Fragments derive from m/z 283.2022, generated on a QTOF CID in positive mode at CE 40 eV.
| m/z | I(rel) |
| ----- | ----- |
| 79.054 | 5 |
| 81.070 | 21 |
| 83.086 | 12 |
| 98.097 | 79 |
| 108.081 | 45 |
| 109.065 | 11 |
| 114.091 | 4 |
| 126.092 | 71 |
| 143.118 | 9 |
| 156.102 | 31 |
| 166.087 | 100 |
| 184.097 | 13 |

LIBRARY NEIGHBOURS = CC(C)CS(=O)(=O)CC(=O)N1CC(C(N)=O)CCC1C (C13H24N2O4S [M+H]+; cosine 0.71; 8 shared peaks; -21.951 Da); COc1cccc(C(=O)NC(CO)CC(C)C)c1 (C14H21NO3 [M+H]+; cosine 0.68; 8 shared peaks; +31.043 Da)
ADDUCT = [M+H]+
NEUTRAL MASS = 282.1943
CANDIDATE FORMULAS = C15H26N2O3 (+2.1 ppm), C10H27ClN6O (+5.1 ppm), C9H27N6O2P (+5.7 ppm), C13H23FN6 (-6.7 ppm), C8H23FN8O2 (+7.5 ppm); 10 CHNOPSFCl formulas within 10 ppm
FORMULA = C15H26N2O3
FRAGMENTS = 184.097 C9H14NO3+; 166.087 C9H12NO2+; 156.102 C8H14NO2+; 126.092 C7H12NO+; 108.081 C7H10N+; 98.097 C6H12N+; 83.086 C6H11+; 81.070 C6H9+
NAME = 1-[2-(cyclohexyloxy)acetyl]-6-methylpiperidine-3-carboxamide
SMILES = CC1CCC(C(N)=O)CN1C(=O)COC1CCCCC1
